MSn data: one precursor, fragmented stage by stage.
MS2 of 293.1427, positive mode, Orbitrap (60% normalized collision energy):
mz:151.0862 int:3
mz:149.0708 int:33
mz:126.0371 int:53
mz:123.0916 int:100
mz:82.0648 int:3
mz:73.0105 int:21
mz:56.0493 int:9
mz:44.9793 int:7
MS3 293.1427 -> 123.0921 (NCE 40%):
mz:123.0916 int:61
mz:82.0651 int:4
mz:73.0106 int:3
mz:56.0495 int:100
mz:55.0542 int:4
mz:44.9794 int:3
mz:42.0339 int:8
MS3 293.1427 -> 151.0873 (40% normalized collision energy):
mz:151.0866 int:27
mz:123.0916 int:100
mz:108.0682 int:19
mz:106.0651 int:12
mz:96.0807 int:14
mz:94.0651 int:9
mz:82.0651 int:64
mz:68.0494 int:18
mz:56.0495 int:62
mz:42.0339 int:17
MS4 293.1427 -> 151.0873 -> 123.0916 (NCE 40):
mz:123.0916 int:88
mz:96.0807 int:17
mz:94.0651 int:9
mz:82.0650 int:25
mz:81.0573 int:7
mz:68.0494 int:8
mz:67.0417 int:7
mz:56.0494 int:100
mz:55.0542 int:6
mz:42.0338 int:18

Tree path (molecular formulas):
C14H21N4OS+ -(C7H10N2OS)-> C7H11N2+
C14H21N4OS+ -(C6H10N2S)-> C8H11N2O+ -(CO)-> C7H11N2+
adduct: [M+H]+
formula: C14H20N4OS
smiles: Cc1csc(C(C)NC(=O)Cc2c(C)nn(C)c2C)n1
